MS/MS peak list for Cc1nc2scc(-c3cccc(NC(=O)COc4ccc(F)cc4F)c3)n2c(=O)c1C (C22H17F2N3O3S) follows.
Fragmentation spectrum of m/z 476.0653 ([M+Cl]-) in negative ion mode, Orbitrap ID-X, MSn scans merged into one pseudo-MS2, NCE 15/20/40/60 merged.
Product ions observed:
strong (>30%): 57.9753 129.0150 420.0801 [C22H15FN3O3S-]
medium (5-30%): 61.0081 89.0030 [C6HO-] 109.0092 [C6H2FO-] 125.0345 155.0277 174.0011 242.0430 298.0327 392.0857 430.0358 440.0861 [C22H16F2N3O3S-]
weak (<5%): 124.0326 256.0225 322.0036 364.0906
